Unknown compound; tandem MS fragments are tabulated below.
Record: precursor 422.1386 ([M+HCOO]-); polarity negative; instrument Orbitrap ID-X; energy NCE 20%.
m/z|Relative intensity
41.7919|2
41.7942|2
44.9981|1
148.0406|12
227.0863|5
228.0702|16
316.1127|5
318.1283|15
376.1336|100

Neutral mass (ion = [M+HCOO]-): 422.1386 - 44.9982 = 377.1404 Da.
Mass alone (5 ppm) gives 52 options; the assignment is C18H23N3O4S, error -1.4 ppm, RDBE 9.
Consistent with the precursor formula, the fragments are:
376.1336 C18H22N3O4S-, loss of formic acid from the adduct (CH2O2)
318.1283 C16H20N3O2S-, loss of C3H4O4
316.1127 C16H18N3O2S-, loss of C3H6O4
228.0702 C10H14NO3S-, loss of C9H10N2O3
227.0863 C10H15N2O2S-, loss of C9H9NO4
148.0406 C8H6NO2-, loss of C11H18N2O4S
Taken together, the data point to 2-[4-(butan-2-ylsulfamoyl)phenoxy]-N-(pyridin-4-ylmethyl)acetamide (C18H23N3O4S; CCC(C)NS(=O)(=O)c1ccc(OCC(=O)NCc2ccncc2)cc1).
